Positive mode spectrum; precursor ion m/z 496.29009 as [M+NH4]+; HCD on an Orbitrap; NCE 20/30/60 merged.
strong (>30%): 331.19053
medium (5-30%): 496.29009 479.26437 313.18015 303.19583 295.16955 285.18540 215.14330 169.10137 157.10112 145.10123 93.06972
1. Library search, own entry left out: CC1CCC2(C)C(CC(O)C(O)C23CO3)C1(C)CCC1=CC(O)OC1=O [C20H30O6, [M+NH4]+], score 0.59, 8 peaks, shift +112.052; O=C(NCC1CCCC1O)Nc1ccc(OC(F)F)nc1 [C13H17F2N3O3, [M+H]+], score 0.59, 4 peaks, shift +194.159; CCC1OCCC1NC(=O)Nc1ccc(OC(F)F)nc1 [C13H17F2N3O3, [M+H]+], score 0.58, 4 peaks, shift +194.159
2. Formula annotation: C26H38O8
3. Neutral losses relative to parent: H3N (ammonia from the adduct) to 479.26437
4. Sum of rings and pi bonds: 8
5. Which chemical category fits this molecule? Naphthopyrans
6. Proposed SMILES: CC(=O)OC1C(OC(=O)C(C)C)C2(C)OC3(CCC2(C)C2CCCC4(CO4)C12C)COC(=O)C3
